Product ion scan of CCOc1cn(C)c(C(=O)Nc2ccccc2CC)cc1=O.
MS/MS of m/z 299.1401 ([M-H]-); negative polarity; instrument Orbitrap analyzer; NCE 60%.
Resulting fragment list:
(94.0296, 65)
(96.0453, 100)
(106.0299, 25)
(109.0169, 45)
(122.0247, 68)
(123.0325, 57)
(124.0404, 44)
(152.0718, 17)
